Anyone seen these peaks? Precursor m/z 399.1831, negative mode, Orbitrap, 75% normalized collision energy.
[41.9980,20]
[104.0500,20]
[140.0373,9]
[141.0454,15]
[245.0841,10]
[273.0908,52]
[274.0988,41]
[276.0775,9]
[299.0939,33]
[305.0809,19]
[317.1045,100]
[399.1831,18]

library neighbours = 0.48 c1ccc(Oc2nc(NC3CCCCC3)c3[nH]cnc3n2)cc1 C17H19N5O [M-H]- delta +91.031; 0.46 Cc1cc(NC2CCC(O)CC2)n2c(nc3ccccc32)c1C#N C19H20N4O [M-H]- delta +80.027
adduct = [M-H]-
neutral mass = 400.1899
candidate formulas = C21H33FO2S2 (-0.6 ppm), C24H24N4O2 (+1.1 ppm), C20H33Cl2F3 (-1.9 ppm), C14H22F2N10O2 (+2.1 ppm); 49 CHNOPSFCl formulas within 5 ppm
formula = C24H24N4O2
fragments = 317.1045 C18H13N4O2-; 299.0939 C18H11N4O-; 276.0775 C16H10N3O2-; 274.0988 C17H12N3O-; 41.9980 CNO-
smiles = Cc1ccc(-n2[nH]c3c(cnc4ccc(C(=O)NC5CCCCC5)cc43)c2=O)cc1
